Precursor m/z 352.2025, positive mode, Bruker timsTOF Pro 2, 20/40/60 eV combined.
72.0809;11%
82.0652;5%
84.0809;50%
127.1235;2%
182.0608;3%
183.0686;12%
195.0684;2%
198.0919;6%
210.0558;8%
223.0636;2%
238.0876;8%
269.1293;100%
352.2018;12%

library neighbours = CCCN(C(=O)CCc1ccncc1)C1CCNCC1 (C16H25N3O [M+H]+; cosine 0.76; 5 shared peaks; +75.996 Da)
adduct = [M+H]+
candidate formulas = C21H25N3O2 (+1.6 ppm), C13H26F5N3O2 (+2.0 ppm), C19H30NO3P (-3.2 ppm), C26H25N (-9.9 ppm); 34 CHNOPSFCl formulas within 10 ppm
formula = C21H25N3O2
precursor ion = C21H26N3O2+
fragments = 269.1293 C16H17N2O2+, 238.0876 C15H12NO2+, 210.0558 C13H8NO2+, 198.0919 C13H12NO+, 183.0686 C12H9NO+, 84.0809 C5H10N+, 82.0652 C5H8N+, 72.0809 C4H10N+
diagnostic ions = 84.0809 = tetrahydropyridinium (piperidine type)
name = N-{[3-(2-methoxynaphthalen-1-yl)-1,2-oxazol-5-yl]methyl}-N-methylpiperidin-4-amine
smiles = COc1ccc2ccccc2c1-c1cc(CN(C)C2CCNCC2)on1
